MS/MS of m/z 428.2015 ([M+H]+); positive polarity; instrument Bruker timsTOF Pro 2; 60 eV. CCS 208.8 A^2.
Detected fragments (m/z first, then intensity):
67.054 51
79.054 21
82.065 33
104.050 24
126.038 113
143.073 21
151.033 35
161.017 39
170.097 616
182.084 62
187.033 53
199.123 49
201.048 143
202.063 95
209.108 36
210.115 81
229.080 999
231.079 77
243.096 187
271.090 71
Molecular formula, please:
C23H29N3O3S
Assigned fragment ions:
271.090 C15H15N2OS+, 243.096 C14H15N2S+, 229.080 C13H13N2S+, 201.048 C11H9N2S+, 199.123 C13H15N2+, 187.033 C10H7N2S+, 126.038 C6H8NS+, 67.054 C5H7+
Enter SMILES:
CCOC(=O)C1CCN(C(=O)CSc2nc3c(n2-c2ccccc2)CCCC3)CC1
